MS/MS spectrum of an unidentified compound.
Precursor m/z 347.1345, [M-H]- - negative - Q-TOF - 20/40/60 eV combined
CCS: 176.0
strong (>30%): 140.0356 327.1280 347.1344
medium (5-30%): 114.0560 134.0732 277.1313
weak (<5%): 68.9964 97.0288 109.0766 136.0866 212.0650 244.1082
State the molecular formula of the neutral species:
C14H19F3N4O3
Q: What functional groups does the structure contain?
carboxylic acid, urea, pyrazole, trifluoromethyl
Resolved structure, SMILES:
Cc1nn(C)c(C)c1C(NC(=O)NC1CC(C(=O)O)C1)C(F)(F)F
